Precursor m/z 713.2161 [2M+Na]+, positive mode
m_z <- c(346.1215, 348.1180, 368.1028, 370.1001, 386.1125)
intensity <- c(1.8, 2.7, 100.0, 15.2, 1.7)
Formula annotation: C19H20ClNO3
MS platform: Bruker timsTOF Pro 2
Which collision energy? stepped 20/40/60 eV
CCS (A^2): 268.7
